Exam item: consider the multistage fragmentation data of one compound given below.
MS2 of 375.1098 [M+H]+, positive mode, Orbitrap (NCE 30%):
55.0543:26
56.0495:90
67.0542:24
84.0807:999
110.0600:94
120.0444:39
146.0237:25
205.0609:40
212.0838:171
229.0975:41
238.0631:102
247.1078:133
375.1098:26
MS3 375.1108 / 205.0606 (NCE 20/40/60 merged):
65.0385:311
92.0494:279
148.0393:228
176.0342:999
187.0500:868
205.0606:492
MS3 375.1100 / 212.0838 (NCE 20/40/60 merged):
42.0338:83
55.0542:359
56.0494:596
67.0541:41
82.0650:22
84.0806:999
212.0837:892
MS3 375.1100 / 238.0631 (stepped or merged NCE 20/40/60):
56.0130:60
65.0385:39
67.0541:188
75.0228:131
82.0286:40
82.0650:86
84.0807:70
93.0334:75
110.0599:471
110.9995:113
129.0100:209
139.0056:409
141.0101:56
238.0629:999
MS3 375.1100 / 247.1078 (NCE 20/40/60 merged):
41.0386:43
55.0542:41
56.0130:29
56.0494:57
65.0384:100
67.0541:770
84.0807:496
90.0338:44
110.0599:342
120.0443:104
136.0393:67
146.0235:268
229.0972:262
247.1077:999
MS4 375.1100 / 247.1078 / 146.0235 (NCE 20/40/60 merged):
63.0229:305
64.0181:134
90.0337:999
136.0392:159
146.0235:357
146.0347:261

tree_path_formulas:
C19H20ClN2O4+, minus C9H11ClO gives C10H9N2O3+
C19H20ClN2O4+, minus C8H5NO3 gives C11H15ClNO+
C19H20ClN2O4+, minus C7H7NO2 gives C12H13ClNO2+
C19H20ClN2O4+, minus C6H5ClO gives C13H15N2O3+, minus C5H11NO gives C8H4NO2+
- Elemental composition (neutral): C19H19ClN2O4
- Putative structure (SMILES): c1(NC(=O)N2CCC(Oc3ccccc3Cl)CC2)cccc(C(=O)O)c1
